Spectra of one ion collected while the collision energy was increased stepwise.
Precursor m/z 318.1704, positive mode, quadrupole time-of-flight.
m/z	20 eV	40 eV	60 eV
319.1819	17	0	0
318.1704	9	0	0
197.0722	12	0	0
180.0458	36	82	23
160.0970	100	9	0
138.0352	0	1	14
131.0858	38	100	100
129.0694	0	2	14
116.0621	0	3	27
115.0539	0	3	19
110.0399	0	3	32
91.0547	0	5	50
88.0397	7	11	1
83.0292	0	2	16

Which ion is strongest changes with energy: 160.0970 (C7H14NO3+) at the low end, 131.0858 (C10H11+) at the high end.
State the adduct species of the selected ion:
[M+H]+
Molecular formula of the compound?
C18H23NO4
SMILES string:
O=C(O)CN(C(=O)Cc1ccc2c(c1)CCC2)C1CCOCC1
